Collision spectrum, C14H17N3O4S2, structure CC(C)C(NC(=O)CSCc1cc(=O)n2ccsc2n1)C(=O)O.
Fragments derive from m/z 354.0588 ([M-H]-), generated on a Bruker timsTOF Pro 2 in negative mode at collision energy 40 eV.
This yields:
productMz 72.976 | intensity 0.07 | id C2HOS-
productMz 97.994 | intensity 0.12
productMz 116.072 | intensity 1.00 | id C5H10NO2-
productMz 123.002 | intensity 0.21 | id C5H3N2S-
productMz 151.032 | intensity 0.08
productMz 165.013 | intensity 0.17 | id C7H5N2OS-
productMz 177.013 | intensity 0.10
productMz 205.006 | intensity 0.13
Collision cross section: 183.5
